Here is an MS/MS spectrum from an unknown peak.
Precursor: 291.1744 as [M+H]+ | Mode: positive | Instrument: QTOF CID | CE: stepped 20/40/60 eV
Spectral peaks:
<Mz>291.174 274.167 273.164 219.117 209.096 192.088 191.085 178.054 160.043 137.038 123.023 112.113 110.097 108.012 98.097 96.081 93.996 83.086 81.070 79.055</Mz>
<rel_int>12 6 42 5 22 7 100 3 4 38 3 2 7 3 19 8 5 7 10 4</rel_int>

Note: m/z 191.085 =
C7H15N2O2S+
NEUTRAL_LOSSES:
H2O (water) to 273.164
What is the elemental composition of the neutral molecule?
C13H26N2O3S
Degrees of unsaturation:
2
Structure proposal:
CN(C1CCCCC1)S(=O)(=O)N1CCCC(O)CC1
Name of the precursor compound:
N-cyclohexyl-4-hydroxy-N-methylazepane-1-sulfonamide
